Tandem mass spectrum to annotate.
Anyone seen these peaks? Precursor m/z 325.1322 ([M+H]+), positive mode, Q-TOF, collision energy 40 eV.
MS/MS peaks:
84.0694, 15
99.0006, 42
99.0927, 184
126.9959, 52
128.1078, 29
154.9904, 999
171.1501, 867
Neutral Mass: 324.1241
Precursor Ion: C16H22ClN2O3+
Fragments: 171.1501 C9H19N2O+, 154.9904 C7H4ClO2+, 126.9959 C6H4ClO+, 99.0927 C5H11N2+, 99.0006 C5H4Cl+
Formula: C16H21ClN2O3
Rdbe: 7
Groups: amide; phenol; tertiary amine; benzene ring; piperazine; aryl chloride
Smiles: O=C(c1ccc(Cl)cc1O)N1CCN(CC2CCOC2)CC1
